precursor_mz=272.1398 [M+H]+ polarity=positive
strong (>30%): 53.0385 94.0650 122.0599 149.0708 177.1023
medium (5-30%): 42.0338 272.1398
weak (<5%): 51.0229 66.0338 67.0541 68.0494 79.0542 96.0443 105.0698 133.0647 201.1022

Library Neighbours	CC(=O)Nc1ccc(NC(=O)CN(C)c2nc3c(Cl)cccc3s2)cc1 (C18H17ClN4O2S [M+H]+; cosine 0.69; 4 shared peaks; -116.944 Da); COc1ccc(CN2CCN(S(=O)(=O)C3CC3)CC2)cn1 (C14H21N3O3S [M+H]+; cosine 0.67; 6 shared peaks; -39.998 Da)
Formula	C15H17N3O2
Smiles	CCN(C(=O)c1oc(C2CC2)nc1C)c1ccncc1
Instrument	Orbitrap ID-X, MSn scans merged into one pseudo-MS2
Collision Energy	stepped or merged NCE 20/30/40/60
